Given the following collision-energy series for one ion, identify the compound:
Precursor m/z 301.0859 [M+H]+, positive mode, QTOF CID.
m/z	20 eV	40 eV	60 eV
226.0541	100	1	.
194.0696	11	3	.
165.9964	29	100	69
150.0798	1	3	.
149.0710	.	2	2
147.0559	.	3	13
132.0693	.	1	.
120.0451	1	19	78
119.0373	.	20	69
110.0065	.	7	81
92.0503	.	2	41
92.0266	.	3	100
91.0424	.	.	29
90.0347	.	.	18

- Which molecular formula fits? C12H16N2O5S
- Annotation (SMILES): CCCS(=O)(=O)Nc1ccccc1C(=O)NCC(=O)O
